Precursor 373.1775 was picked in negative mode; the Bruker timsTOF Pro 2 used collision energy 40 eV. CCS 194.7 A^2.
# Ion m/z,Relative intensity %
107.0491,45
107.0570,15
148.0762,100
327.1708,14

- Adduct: [M+HCOO]-
- What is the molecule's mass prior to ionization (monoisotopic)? 328.1787
- Elemental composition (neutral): C19H24N2O3
- Exercise: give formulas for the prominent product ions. 327.1708 C19H23N2O3-; 148.0762 C9H10NO-; 107.0491 C7H7O-
- Losses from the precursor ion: CH2O2 (formic acid from the adduct) to 327.1708
- Canonical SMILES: O=C(NC1COc2ccccc2C1)NC1C2CCOC2C12CCC2
